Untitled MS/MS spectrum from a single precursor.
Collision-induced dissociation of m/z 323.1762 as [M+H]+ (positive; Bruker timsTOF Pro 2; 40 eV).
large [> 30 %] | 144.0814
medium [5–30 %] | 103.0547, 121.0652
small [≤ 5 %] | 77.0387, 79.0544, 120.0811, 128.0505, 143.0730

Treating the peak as [M+H]+ leaves a neutral of 323.1762 - 1.0073 = 322.1689 Da.
27 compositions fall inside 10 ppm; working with C20H22N2O2 (+2.5 ppm; RDBE 11).
Observed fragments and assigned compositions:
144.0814 C10H10N+, loss of C10H13NO2
121.0652 C8H9O+, loss of C12H14N2O
103.0547 C8H7+, loss of C12H16N2O2
Annotated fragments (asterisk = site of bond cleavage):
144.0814 *Cc1cn(C)c2ccccc12
121.0652 *C(CO)c1ccccc1
103.0547 *CC(*)c1ccccc1
Answer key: N-(2-hydroxy-1-phenylethyl)-3-(1-methyl-1H-indol-3-yl)propanamide (C20H22N2O2); SMILES Cn1cc(CCC(=O)NC(CO)c2ccccc2)c2ccccc21
